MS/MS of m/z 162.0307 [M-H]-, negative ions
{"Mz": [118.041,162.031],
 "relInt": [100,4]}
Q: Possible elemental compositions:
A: C7H5N3O2 (-1.2 ppm)
Q: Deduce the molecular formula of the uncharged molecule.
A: C7H5N3O2
Q: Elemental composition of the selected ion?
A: C7H4N3O2-
Q: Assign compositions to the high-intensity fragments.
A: 118.041 C6H4N3-
Q: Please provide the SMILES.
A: O=C(O)c1ncnc2[nH]ccc12
Q: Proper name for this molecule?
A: 7H-PYRROLO[2,3-D]PYRIMIDINE-4-CARBOXYLIC ACID
Q: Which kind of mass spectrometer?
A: Orbitrap ID-X
Q: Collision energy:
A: NCE 20
